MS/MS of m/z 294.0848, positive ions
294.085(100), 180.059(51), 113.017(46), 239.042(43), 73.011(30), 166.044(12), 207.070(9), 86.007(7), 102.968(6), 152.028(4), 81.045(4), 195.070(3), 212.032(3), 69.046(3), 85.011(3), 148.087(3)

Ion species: [M+H]+
Which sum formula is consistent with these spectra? C12H15N5S2
Determine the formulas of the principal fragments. 180.059 C8H10N3S+; 166.044 C7H8N3S+; 152.028 C6H6N3S+; 113.017 C4H5N2S+
Write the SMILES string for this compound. C=CCn1c(Sc2nc(CC)ns2)nnc1C1CC1
MS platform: Bruker timsTOF Pro 2
Collision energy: stepped 20/40/60 eV
CCS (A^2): 166.5
